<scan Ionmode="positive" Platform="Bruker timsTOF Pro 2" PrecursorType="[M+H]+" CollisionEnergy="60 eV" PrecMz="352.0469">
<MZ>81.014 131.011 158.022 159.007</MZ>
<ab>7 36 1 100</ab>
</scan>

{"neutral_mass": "351.0386", "precursor_ion": "C16H10ClF3N3O+", "fragments": "159.007 C7H2F3O+, 131.011 C6H2F3+", "formula": "C16H9ClF3N3O", "rdbe": "12", "groups": "amide; benzene ring; pyrazole; aryl fluoride; aryl chloride", "smiles": "O=C(Nc1ccnn1-c1cccc(Cl)c1)c1c(F)cc(F)cc1F"}
